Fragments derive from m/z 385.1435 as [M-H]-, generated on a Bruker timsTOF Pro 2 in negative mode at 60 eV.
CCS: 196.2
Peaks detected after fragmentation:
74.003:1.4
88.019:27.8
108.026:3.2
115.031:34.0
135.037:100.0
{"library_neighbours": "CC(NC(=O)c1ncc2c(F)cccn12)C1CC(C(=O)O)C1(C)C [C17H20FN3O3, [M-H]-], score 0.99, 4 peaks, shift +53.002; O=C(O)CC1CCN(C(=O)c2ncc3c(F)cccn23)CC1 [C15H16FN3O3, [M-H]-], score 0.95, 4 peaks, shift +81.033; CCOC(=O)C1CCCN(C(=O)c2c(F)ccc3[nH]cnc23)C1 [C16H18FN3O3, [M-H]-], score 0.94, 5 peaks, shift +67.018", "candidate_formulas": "C18H19FN6O3 (+1.3 ppm), C12H24ClFN6O5 (+7.0 ppm), C17H26ClF3O4 (+9.3 ppm); 115 CHNOPSFCl formulas within 10 ppm", "formula": "C18H19FN6O3", "smiles": "c1nc(C(=O)NC2CCN(c3cc(=O)n(C)c(=O)n3C)C2)n2cccc(F)c12"}
